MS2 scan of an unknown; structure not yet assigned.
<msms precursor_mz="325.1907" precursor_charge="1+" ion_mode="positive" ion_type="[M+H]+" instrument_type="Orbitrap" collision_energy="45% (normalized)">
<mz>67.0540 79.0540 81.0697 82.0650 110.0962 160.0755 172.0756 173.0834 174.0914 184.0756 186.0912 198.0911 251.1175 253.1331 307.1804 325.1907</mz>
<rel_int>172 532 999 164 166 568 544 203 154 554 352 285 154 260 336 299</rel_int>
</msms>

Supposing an [M+H]+ ion, M works out to 325.1907 - 1.0073 = 324.1834 Da.
13 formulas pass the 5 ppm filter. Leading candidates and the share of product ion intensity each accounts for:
C10H22F2N8O2 +0.1 ppm, 90%
C20H24N2O2 -1.1 ppm, 100%
C11H26FN6O2P -1.4 ppm, 80%
C15H25ClN6 +1.5 ppm, 94%
C15H25ClN6 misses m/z 307.1804; C20H24N2O2 gets it as C20H23N2O+.
best_formula=C20H24N2O2 ppm_error=-1.1 rdbe=10
Formulas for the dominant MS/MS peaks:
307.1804 C20H23N2O+, loss of water (H2O)
253.1331 C16H17N2O+, loss of C4H8O
198.0911 C13H12NO+, loss of C7H13NO
186.0912 C12H12NO+, loss of C8H13NO
184.0756 C12H10NO+, loss of C8H15NO
172.0756 C11H10NO+, loss of C9H15NO
160.0755 C10H10NO+, loss of C10H15NO
81.0697 C6H9+, loss of C14H16N2O2
79.0540 C6H7+, loss of C14H18N2O2
Substructures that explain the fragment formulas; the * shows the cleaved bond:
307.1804 *C(c1ccnc2ccc(OC)cc12)C1CC2CCN1CC2C=C
172.0756 *C(*)c1ccnc2ccc(OC)cc12
160.0755 *c1ccnc2ccc(OC)cc12
Biosynthetic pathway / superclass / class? Alkaloids; Tryptophan alkaloids
Genus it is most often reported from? Cinchona
These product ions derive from C=CC1CN2CCC1CC2C(O)c1ccnc2ccc(OC)cc12, molecular formula C20H24N2O2.
